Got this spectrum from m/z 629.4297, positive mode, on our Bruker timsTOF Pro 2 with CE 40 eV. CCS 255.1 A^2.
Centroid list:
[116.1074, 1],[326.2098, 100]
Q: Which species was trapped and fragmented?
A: [2M+Na]+
Q: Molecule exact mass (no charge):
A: 303.2198
Q: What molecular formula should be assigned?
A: C19H29NO2
Q: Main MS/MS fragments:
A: 326.2098 C19H29NNaO2+
Q: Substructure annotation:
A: amide; alcohol; benzene ring
Q: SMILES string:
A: CC(C)(C)c1ccc(CCC(=O)NC2CCCC2CO)cc1
